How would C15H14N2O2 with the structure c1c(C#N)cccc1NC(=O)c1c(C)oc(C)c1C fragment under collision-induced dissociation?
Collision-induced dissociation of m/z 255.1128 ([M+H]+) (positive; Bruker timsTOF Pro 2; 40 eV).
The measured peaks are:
dominant (> 30 %): [137.0602 [C8H9O2+]]
intermediate (5–30 %): [67.0543 [C5H7+]; 95.0492 [C6H7O+]; 102.0342 [C7H4N+]; 109.0648 [C7H9O+]; 111.0808 [C7H11O+]; 117.0452 [C7H5N2+]]
minor (≤ 5 %): [77.0384 [C6H5+]; 79.0542 [C6H7+]; 81.0698 [C6H9+]; 90.0338 [C6H4N+]; 93.0710 [C7H9+]; 145.0405 [C8H5N2O+]]
CCS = 163.3
